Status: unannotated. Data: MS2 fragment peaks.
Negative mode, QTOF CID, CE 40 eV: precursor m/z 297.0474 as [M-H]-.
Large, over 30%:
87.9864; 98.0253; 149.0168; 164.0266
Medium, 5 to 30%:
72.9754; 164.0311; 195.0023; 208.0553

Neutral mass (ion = [M-H]-): 297.0474 + 1.0073 = 298.0547 Da.
Elemental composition C13H15ClN2O2S (+1.3 ppm, RDBE 7), picked from 63 formulas within 10 ppm.
Consistent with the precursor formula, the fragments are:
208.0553 C11H11ClNO-, loss of C2H3NOS
164.0266 C9H7ClN-, loss of C4H7NO2S
149.0168 C9H6Cl-, loss of C4H8N2O2S
87.9864 C2H2NOS-, loss of C11H12ClNO
72.9754 C2HOS-, loss of C11H13ClN2O
Portions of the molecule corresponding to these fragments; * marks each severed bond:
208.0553 *CC(=O)NC1CCc2cc(Cl)ccc21
164.0266 *NC1CCc2cc(Cl)ccc21
149.0168 *C1CCc2cc(Cl)ccc21
87.9864 *SCC(N)=O
Pretty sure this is NC(=O)CSCC(=O)NC1CCc2cc(Cl)ccc21 - formula checks out as C13H15ClN2O2S.
